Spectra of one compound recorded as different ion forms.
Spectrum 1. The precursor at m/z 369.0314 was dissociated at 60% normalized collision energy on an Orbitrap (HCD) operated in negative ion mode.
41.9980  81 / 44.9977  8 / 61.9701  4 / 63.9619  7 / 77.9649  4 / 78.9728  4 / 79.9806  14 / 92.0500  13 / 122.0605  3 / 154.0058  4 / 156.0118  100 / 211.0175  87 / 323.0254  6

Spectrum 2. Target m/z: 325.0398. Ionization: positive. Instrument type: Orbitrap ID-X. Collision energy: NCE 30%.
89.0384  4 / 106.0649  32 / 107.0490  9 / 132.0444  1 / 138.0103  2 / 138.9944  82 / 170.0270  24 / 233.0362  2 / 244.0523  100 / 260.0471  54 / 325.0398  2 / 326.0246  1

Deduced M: 324.0332 from 369.0314 as [M+HCOO]-, 324.0325 from 325.0398 as [M+H]+.
FORMULA: C14H13ClN2O3S
FRAGMENTS: from the [M+HCOO]- precursor, 156.0118 C6H6NO2S-, 92.0500 C6H6N-, 79.9806 H2NO2S-, 63.9619 O2S-, 41.9980 CNO-
SMILES: NS(=O)(=O)c1ccc(CNC(=O)c2ccccc2Cl)cc1
